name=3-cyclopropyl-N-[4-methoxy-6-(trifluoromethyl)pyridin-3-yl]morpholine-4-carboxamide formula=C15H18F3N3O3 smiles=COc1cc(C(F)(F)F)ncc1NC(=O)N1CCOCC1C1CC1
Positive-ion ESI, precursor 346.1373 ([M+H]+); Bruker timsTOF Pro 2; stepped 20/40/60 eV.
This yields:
# mass | Relative [%]
128.108 | 5
149.035 | 10
156.014 | 3
184.009 | 3
199.032 | 60
219.038 | 100
346.138 | 42
